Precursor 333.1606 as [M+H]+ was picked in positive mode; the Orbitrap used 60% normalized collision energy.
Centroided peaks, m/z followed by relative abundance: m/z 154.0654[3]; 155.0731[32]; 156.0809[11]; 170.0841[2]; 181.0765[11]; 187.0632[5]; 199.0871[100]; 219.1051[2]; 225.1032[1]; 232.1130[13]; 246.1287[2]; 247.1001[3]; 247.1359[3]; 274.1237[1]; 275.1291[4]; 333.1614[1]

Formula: C21H20N2O2
Name: ROCK inhibitor-2
Smiles: COc1cccc(C(C)NC(=O)c2ccc(-c3ccncc3)cc2)c1
